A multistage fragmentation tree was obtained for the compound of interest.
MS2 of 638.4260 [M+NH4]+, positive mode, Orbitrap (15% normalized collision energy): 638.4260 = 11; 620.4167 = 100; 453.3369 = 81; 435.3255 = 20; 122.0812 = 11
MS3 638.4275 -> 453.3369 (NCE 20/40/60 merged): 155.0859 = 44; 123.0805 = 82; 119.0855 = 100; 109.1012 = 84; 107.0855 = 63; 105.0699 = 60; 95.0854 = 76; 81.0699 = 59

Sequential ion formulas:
C35H60NO9+ -(C5H15NO6)-> C30H45O3+
Formula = C35H56O9
Class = Lipids and lipid-like molecules > Steroids and steroid derivatives > Steroidal glycosides
Smiles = CC1CC2OC3(OC2C(C)(C)O)C1C1(C)CCC24CC25CCC(OC2OCC(O)C(O)C2O)C(C)(C)C5CCC4C1(C)C3O
Name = Cimigenol 3-O-beta-D-xylopyranoside
Main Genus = Actaea
